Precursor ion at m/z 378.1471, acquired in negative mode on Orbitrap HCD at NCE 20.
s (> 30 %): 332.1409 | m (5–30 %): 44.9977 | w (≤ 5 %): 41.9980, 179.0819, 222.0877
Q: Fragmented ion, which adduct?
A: [M+HCOO]-
Q: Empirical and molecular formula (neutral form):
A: C17H20FN3O3
Q: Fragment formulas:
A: 332.1409 C17H19FN3O3-
Q: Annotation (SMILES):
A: C1C(c2nc(C)no2)CC(O)C1CNC(=O)Cc1ccc(F)cc1
